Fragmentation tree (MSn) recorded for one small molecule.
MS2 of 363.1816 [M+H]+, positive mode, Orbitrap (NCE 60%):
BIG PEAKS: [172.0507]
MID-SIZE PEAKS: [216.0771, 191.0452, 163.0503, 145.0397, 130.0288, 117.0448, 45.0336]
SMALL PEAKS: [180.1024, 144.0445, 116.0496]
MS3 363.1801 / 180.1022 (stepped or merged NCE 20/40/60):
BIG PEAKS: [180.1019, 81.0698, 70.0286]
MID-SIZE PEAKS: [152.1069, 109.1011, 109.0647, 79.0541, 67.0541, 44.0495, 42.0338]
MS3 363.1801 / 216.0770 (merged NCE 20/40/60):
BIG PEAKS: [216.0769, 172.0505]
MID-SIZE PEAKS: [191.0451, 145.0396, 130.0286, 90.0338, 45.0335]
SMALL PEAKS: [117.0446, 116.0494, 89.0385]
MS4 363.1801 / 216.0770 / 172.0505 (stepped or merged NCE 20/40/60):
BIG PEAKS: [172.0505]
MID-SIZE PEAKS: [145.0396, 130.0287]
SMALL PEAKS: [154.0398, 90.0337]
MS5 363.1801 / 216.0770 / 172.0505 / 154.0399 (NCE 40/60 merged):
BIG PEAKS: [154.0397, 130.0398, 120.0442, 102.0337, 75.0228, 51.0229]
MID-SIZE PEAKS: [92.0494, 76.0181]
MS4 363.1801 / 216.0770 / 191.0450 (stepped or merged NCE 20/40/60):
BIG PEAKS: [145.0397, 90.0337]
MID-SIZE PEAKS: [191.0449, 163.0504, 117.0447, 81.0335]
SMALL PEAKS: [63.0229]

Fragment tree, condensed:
C21H23N4O2+, minus C10H13N gives C11H10N3O2+, minus C2H4O gives C9H6N3O+, minus H2O gives C9H4N3+
formula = C21H22N4O2
smiles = CCc1ccc(C2CNCCN2C(=O)c2n[nH]c(=O)c3ccccc23)cc1
